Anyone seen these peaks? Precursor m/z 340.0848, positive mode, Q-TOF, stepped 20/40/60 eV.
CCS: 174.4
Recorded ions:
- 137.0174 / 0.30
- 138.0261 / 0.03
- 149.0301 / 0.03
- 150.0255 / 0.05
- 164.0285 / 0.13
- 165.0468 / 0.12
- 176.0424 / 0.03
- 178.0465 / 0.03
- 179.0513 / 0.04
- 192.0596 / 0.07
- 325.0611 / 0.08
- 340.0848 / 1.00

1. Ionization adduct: [M+H]+
2. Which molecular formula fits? C14H12F3N5S
3. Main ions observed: 325.0611 C13H10F3N5S+, 192.0596 C9H10N3S+, 165.0468 C8H9N2S+, 164.0285 C7H6N3S+, 137.0174 C6H5N2S+
4. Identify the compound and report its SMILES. CCc1cc2c(NCc3nccc(C(F)(F)F)n3)ncnc2s1
